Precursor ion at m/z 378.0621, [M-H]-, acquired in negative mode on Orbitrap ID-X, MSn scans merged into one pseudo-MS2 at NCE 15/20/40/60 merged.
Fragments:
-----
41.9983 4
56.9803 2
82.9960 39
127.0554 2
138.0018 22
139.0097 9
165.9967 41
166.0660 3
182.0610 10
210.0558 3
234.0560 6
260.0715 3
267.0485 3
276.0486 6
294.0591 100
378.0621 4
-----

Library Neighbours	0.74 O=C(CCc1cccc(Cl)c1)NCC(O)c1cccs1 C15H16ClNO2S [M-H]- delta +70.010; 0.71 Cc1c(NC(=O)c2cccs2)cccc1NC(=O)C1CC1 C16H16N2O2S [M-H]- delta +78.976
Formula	C21H17NO2S2
Fragments	294.0591 C17H12NO2S-, 276.0486 C17H10NOS-, 182.0610 C12H8NO-, 165.9967 C7H4NO2S-, 139.0097 C6H5NOS-, 138.0018 C6H4NOS-, 82.9960 C4H3S-, 41.9983 CNO-
Smiles	O=C(NCC(O)(c1ccsc1)c1cccs1)c1cccc2ccccc12
